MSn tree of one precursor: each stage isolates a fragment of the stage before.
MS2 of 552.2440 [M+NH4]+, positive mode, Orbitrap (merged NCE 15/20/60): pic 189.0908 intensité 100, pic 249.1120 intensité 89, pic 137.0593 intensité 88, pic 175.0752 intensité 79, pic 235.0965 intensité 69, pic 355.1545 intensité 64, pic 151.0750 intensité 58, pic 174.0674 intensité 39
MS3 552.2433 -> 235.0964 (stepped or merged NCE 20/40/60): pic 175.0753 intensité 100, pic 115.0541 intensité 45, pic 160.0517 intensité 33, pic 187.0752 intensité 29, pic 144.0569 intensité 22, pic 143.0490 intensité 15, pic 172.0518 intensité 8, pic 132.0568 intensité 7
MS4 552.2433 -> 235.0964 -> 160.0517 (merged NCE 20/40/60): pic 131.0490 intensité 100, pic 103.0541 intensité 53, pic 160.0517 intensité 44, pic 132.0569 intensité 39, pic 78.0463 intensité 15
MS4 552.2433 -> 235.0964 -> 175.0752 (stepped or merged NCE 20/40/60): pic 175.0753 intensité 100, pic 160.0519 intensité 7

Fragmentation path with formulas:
C27H38NO11+ -(C14H23NO7)-> C13H15O4+ -(C3H7O2)-> C10H8O2+
C27H38NO11+ -(C14H23NO7)-> C13H15O4+ -(C2H4O2)-> C11H11O2+
{"formula": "C27H34O11", "smiles": "COc1ccc(C2OCC3C(c4ccc(OC5OC(CO)C(O)C(O)C5O)c(OC)c4)OCC23)cc1OC", "name": "Phillyrin"}
